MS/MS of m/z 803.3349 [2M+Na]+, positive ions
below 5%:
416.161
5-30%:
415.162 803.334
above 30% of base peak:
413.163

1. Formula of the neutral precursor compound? C19H26N4O3S
2. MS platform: Bruker timsTOF Pro 2
3. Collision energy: 20 eV
4. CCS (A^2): 274.8
